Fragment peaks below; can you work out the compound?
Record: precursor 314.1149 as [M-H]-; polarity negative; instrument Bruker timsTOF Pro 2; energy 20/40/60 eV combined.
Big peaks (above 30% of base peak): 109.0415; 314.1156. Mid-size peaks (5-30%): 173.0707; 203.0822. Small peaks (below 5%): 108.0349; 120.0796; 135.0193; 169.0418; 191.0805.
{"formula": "C16H17N3O4", "smiles": "O=C(Nc1ncccc1O)C1CCCN(C(=O)c2ccco2)C1"}
